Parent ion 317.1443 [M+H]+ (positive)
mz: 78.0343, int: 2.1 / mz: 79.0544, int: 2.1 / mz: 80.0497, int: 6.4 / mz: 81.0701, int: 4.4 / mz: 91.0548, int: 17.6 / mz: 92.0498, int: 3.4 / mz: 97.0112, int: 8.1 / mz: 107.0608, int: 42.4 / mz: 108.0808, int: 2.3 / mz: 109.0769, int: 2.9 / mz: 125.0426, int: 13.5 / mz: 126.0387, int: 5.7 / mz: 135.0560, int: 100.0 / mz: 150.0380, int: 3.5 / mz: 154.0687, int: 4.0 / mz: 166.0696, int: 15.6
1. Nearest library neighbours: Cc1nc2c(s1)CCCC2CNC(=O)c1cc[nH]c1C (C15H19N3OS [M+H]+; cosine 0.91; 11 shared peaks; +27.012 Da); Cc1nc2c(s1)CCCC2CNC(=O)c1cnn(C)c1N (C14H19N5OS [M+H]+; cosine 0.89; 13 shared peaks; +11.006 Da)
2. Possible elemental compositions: C16H20N4OS (+3.9 ppm), C15H22ClFN2O2 (+5.2 ppm), C13H26F2O2S2 (+8.8 ppm); 42 CHNOPSFCl formulas within 10 ppm
3. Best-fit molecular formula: C16H20N4OS
4. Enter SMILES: Cc1nc2c(s1)CCCC2CNC(=O)Nc1cnccc1C
5. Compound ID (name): 3-[(2-methyl-4,5,6,7-tetrahydro-1,3-benzothiazol-4-yl)methyl]-1-(4-methylpyridin-3-yl)urea
6. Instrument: Bruker timsTOF Pro 2
7. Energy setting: 60 eV
8. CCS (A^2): 246.2
